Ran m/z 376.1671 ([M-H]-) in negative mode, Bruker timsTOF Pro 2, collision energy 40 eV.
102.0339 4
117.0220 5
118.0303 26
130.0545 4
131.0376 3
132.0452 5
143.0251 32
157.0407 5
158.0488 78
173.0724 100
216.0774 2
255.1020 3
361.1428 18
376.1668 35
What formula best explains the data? C22H23N3O3. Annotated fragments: 361.1428 C21H19N3O3-, 173.0724 C10H9N2O-, 158.0488 C9H6N2O-, 157.0407 C9H5N2O-, 130.0545 C8H6N2-. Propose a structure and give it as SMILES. c1cccc(C2OCCC2CNC(=O)c2cc(-c3cccc(OC)c3)n[nH]2)c1. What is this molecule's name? 3-(3-methoxyphenyl)-N-{[(2R,3S)-2-phenyloxolan-3-yl]methyl}-1H-pyrazole-5-carboxamide.
